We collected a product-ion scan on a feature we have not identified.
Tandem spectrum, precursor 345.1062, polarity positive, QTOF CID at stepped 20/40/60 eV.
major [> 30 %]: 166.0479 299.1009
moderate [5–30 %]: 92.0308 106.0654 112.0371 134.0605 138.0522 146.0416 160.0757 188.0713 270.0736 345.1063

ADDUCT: [M+H]+
FORMULA: C15H15F3N2O4
SMILES: FC(F)(F)CN1CC(C(=O)Nc2cccc(CC(=O)O)c2)CC1=O
